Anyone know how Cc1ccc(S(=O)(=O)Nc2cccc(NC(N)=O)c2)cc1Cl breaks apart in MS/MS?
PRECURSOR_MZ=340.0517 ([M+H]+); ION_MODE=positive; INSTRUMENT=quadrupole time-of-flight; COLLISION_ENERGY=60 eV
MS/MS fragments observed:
strong (>30%): 80.0495 81.0571 105.0450 [C6H5N2+] 108.0682 [C6H8N2+] 125.0157 [C7H6Cl+] 134.0479
medium (5-30%): 79.0418 89.0387 [C7H5+] 91.0415 [C6H5N+] 98.9997 106.0290 106.0527 [C6H6N2+]
